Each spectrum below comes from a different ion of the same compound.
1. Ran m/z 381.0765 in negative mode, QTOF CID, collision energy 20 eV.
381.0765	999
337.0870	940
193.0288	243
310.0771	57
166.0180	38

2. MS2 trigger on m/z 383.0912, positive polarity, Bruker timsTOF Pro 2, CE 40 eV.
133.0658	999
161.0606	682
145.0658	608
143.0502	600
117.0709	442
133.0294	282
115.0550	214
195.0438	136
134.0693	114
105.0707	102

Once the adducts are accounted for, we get 382.0838 from 381.0765 as [M-H]-, 382.0839 from 383.0912 as [M+H]+.
Question: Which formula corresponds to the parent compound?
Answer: C19H15ClN4O3
Question: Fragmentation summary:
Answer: from the [M-H]- precursor, 337.0870 C18H14ClN4O-; 193.0288 C8H6ClN4-
Question: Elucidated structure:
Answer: CC1(C(=O)Nc2cc(Cl)ccc2-n2cncn2)Cc2ccccc2C(=O)O1
